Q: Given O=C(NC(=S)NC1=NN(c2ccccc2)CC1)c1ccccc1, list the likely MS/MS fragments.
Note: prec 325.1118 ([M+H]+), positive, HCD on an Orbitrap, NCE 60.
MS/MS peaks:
42.0336 40 C2H4N+
77.0382 56 C6H5+
79.0538 27 C6H7+
95.0487 179
101.0163 135 C3H5N2S+
104.0490 280 C7H6N+
105.0330 999 C7H5O+
106.0646 388 C7H8N+
145.0756 59 C9H9N2+
162.0367 21
